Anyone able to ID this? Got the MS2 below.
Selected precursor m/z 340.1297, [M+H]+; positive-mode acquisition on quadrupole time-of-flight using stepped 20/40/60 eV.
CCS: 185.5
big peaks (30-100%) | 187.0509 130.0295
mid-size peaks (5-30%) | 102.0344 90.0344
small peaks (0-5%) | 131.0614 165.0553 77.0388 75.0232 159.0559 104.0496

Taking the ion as [M+H]+, the neutral mass is 340.1297 - 1.0073 = 339.1224 Da.
For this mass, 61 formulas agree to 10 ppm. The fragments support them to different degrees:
C11H17N9O2S -0.5 ppm, 100%
C18H17N3O4 +1.5 ppm, 100%
C15H18FN3O5 -1.8 ppm, 100%
Result: C18H17N3O4 (+1.5 ppm, RDBE 12). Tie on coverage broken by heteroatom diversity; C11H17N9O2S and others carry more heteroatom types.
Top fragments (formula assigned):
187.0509 C10H7N2O2+, loss of C8H11NO2
165.0553 C9H9O3+, loss of C9H9N3O
131.0614 C8H7N2+, loss of C10H11NO4
130.0295 C8H4NO+, loss of C10H14N2O3
102.0344 C7H4N+, loss of C11H14N2O4
90.0344 C6H4N+, loss of C12H14N2O4
Solution: N-[4-(2-hydroxyethoxy)phenyl]-2-(3-methyl-1,2,4-oxadiazol-5-yl)benzamide (C18H17N3O4), SMILES c1(OCCO)ccc(NC(=O)c2ccccc2-c2nc(C)no2)cc1.
